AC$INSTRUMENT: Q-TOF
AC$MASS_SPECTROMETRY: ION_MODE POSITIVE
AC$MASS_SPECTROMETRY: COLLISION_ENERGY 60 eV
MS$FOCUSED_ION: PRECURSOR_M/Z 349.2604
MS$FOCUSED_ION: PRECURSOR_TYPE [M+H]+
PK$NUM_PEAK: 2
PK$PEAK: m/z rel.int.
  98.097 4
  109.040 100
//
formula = C19H32N4O2
groups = amide, alcohol, tertiary amine, piperidine, pyrazole
smiles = Cn1cc(C(=O)NCC2CCN(CC(O)CC3CCCC3)CC2)cn1
